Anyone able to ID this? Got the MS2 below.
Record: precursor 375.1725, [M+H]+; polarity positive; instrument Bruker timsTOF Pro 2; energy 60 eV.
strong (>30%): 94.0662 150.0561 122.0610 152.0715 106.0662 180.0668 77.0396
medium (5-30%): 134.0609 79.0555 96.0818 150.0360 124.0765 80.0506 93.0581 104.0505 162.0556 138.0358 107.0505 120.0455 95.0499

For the [M+H]+ case the neutral comes to 375.1725 - 1.0073 = 374.1652 Da.
Elemental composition C20H23FN2O4 (+2.8 ppm, RDBE 10), picked from 93 formulas within 10 ppm.
With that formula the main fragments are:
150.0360 C8H5FNO+, loss of C12H19NO3
138.0358 C7H5FNO+, loss of C13H19NO3
96.0818 C6H10N+, loss of C14H14FNO4
Substructure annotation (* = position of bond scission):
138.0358 *C(=O)Nc1ccc(*)c(F)c1
The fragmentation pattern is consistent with O=C(Nc1ccc(OC2CCCC2)c(F)c1)c1coc(C2CCOCC2)n1, formula C20H23FN2O4.
